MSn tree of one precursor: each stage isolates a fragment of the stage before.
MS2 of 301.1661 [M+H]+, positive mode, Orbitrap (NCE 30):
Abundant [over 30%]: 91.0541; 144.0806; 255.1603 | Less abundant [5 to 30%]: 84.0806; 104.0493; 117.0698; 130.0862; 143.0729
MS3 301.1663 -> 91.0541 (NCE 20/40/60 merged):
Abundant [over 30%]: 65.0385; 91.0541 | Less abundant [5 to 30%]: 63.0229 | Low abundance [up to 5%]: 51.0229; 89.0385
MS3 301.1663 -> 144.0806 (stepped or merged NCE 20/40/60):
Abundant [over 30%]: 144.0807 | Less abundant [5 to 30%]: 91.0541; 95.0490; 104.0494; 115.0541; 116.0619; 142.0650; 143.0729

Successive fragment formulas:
C16H21N4O2+ -(C9H14N4O2)-> C7H7+
{"formula": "C16H20N4O2", "smiles": "O=C(O)C1CCCCN1Cc1cn(Cc2ccccc2)nn1"}
